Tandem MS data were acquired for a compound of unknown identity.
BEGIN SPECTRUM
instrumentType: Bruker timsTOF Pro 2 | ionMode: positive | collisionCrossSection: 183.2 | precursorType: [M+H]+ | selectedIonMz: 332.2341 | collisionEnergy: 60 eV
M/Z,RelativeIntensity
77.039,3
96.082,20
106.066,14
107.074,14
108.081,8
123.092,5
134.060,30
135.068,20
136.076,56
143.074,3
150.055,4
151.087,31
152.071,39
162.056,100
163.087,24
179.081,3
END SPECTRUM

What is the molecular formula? C19H29N3O2. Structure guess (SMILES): Cc1cn(C)c(CC(=O)N2CCCC2C)c1C(=O)N1CCCC1C.
